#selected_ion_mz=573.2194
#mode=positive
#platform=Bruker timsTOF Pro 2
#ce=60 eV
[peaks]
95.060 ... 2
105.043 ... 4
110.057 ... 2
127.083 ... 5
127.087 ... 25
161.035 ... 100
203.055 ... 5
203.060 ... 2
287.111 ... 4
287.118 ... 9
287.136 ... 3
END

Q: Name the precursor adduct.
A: [2M+H]+
Q: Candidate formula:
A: C14H14N4O3
Q: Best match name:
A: 4-[3-(oxan-3-yl)-1,2,4-oxadiazol-5-yl]-2,3-dihydro-1H-1,3-benzodiazol-2-one
Q: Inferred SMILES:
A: O=c1[nH]c2cccc(-c3nc(C4CCCOC4)no3)c2[nH]1
